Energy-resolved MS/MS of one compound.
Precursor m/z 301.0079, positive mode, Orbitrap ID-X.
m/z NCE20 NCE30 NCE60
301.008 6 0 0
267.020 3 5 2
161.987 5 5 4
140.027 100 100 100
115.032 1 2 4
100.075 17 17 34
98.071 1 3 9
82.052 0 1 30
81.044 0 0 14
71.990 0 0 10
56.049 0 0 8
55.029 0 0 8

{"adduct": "[M+H]+", "formula": "C11H10Cl2N4S", "smiles": "Cc1cc2n(n1)SC(Nc1cc(Cl)ccc1Cl)N2"}
